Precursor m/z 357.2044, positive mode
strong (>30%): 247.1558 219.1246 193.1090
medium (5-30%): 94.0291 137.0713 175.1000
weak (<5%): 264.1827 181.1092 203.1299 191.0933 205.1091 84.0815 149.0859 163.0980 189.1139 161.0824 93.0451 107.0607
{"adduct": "[M+H]+", "formula": "C18H24N6O2", "fragments": "247.1558 C13H19N4O+; 219.1246 C11H15N4O+; 193.1090 C9H13N4O+; 137.0713 C7H9N2O+; 94.0291 C5H4NO+", "smiles": "O=C(NC1CCCN(c2cc(N3CCOCC3)ncn2)C1)c1ccc[nH]1", "instrument": "Bruker timsTOF Pro 2", "collision_energy": "60 eV"}
